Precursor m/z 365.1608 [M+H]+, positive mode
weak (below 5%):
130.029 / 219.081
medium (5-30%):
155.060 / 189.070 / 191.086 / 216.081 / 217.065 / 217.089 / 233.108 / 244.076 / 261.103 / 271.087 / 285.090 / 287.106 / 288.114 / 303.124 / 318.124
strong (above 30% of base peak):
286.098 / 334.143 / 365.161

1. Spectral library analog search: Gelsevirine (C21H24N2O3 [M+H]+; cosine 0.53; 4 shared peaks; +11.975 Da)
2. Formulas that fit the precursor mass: C20H20N4O3 (0.0 ppm), C8H20F4N10S (+1.6 ppm), C14H26Cl2N6O (-2.7 ppm), C20H23ClF2N2 (+4.8 ppm), C15H28F4OS2 (+4.8 ppm); 40 CHNOPSFCl formulas within 5 ppm
3. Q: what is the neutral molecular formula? C20H20N4O3
4. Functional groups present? benzene ring; furan
5. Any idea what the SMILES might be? NC(=NOC)c1ccc(-c2ccc(-c3ccc(C(N)=NOC)cc3)o2)cc1
6. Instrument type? Orbitrap ID-X, MSn scans merged into one pseudo-MS2
7. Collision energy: merged NCE 20/30/40/60
